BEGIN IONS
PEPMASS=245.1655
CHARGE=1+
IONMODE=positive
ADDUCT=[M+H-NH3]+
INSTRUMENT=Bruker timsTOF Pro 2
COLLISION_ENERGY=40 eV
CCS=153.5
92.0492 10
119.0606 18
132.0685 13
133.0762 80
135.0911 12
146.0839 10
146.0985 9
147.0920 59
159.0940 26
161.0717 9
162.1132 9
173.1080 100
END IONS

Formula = C15H23N3O
Fragments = 173.1080 C11H13N2+, 147.0920 C9H11N2+, 133.0762 C8H9N2+
Smiles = CC1CN(C)c2ccccc2N(C(=O)CCCN)C1
